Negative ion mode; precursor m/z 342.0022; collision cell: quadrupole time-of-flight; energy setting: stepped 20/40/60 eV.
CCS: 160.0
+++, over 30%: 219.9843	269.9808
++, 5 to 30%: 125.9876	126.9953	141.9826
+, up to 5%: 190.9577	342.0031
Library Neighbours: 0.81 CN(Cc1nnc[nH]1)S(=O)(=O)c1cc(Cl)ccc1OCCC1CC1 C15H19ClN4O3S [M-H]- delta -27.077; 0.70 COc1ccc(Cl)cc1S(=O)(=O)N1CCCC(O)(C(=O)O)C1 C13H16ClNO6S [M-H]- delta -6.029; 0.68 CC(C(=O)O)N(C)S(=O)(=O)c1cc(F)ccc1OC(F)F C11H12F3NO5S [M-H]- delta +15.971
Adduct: [M-H]-
Formula: C11H12ClF2NO5S
Fragments: 269.9808 C8H7ClF2NO3S-; 219.9843 C7H7ClNO3S-; 126.9953 C6H4ClO-
Smiles: CN(CCC(=O)O)S(=O)(=O)c1cc(Cl)ccc1OC(F)F
